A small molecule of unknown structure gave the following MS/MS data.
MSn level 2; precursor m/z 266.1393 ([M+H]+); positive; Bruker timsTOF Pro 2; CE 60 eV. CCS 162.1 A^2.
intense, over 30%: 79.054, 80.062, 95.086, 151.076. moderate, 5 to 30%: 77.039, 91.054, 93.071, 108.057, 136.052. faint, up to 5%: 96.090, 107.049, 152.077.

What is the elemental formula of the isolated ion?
C14H20NO4+
If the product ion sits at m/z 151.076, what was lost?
C5H9NO2
Which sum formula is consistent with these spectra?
C14H19NO4
Assigned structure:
CCc1cc(C(=O)N2CCC(C(=O)O)C2)oc1CC
